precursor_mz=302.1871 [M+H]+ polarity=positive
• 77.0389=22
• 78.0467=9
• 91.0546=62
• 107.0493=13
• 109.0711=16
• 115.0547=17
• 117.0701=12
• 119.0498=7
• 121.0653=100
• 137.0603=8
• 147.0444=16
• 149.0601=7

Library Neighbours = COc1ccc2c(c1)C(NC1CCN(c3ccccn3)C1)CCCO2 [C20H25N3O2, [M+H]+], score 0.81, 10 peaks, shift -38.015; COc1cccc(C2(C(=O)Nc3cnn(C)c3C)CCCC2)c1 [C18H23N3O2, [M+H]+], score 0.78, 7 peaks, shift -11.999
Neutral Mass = 301.1790
Candidate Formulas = C14H24FN3O3 (-1.1 ppm), C17H23N3O2 (+2.6 ppm), C14H27N3O2S (-8.5 ppm); 15 CHNOPSFCl formulas within 10 ppm
Formula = C17H23N3O2
Precursor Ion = C17H24N3O2+
Name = 7-methoxy-N-[3-(1H-pyrazol-1-yl)propyl]-2,3,4,5-tetrahydro-1-benzoxepin-5-amine
Smiles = N(CCCn1cccn1)C1CCCOc2ccc(OC)cc21
Instrument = Bruker timsTOF Pro 2
Collision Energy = 60 eV
Ccs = 170.3
